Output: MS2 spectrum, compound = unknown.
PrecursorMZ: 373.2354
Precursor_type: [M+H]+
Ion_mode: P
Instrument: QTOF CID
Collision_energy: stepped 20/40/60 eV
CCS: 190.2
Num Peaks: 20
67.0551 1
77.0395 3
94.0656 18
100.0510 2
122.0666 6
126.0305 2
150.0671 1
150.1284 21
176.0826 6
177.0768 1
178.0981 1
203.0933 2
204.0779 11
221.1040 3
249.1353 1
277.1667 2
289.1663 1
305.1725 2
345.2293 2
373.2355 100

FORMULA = C19H28N6O2
SMILES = CC(C)Cn1nnc2c1CC(c1nc(CC(=O)NC3CCCC3)no1)CC2
